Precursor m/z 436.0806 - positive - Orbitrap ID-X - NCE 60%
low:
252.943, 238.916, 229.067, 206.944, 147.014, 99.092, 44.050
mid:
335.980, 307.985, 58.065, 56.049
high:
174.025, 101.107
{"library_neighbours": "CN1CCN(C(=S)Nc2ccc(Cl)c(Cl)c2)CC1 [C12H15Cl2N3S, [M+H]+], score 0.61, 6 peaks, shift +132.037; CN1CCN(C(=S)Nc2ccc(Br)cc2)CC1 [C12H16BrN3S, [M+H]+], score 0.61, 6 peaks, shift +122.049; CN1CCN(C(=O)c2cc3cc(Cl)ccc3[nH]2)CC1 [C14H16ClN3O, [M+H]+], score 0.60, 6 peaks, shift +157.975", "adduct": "[M+H]+", "formula": "C18H22BrN5OS", "fragments": "335.980 C13H11BrN3OS+, 307.985 C12H11BrN3S+, 101.107 C5H13N2+, 58.065 C3H8N+, 56.049 C3H6N+", "smiles": "CCc1nc2sc(C(c3cccc(Br)c3)N3CCN(C)CC3)c(O)n2n1"}
